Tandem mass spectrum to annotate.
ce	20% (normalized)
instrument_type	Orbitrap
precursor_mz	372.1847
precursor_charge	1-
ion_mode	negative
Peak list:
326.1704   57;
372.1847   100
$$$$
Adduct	[M+Cl]-
Formula	C21H27N3O
Smiles	O=C(NCC1(Cc2ccccc2)CCCCC1)C1CC1c1c[nH]cn1
